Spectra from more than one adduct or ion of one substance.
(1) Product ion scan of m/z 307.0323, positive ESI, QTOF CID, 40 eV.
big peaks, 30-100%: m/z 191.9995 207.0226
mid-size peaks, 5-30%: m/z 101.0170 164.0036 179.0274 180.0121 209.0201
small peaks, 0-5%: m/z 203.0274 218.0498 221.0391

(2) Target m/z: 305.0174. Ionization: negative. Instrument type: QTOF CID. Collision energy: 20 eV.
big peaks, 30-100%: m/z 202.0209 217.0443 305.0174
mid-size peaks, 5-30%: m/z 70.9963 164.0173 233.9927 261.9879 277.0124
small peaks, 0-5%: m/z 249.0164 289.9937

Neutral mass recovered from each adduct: 306.0250 from 307.0323 as [M+H]+, 306.0247 from 305.0174 as [M-H]-.
Q: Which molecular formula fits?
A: C12H10N4O2S2
Q: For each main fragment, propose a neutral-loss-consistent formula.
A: from the [M+H]+ precursor, 207.0226 C9H7N2O2S+; 191.9995 C8H4N2O2S+; 179.0274 C8H7N2OS+; 164.0036 C7H4N2OS+; 101.0170 C3H5N2S+
Q: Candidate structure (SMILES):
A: COc1ccc2nc(NC(=O)c3snnc3C)sc2c1
